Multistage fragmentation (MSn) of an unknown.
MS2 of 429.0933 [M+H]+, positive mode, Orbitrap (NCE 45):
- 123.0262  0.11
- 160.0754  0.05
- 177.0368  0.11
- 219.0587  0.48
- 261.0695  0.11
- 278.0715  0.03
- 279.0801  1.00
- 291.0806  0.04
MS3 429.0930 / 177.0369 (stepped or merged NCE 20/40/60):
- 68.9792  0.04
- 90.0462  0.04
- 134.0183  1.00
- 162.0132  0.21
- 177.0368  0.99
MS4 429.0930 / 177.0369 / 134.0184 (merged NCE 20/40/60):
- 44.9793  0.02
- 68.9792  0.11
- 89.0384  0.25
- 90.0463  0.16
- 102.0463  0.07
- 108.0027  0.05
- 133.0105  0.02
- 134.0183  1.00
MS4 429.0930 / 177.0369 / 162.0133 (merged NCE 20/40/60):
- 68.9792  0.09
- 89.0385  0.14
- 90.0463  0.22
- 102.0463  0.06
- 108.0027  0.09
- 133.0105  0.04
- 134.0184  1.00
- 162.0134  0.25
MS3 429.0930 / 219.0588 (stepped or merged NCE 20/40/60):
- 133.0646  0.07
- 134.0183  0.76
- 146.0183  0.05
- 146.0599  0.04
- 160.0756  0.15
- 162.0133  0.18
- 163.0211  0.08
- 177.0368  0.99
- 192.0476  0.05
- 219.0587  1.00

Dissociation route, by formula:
C21H21N2O4S2+, minus C10H10O3S gives C11H11N2OS+
1. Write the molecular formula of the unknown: C21H20N2O4S2
2. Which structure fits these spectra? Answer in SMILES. c1cccc(SCC(=O)Nc2nc(-c3ccc(OC)cc3)c(CCC(=O)O)s2)c1
